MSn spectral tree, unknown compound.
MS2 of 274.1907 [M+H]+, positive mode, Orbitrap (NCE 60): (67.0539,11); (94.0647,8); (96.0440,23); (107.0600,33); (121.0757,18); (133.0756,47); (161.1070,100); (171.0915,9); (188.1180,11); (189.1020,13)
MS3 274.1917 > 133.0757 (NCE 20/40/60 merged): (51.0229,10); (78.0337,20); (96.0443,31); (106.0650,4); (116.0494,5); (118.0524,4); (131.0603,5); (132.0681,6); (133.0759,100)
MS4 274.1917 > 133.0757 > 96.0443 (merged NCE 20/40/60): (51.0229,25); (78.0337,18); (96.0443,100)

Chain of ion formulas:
C16H24N3O+ -(C8H15NO)-> C8H9N2+
Chemical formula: C16H23N3O
Canonical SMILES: O=C(NC1CCCC1)C1CCCN(c2ccccn2)C1
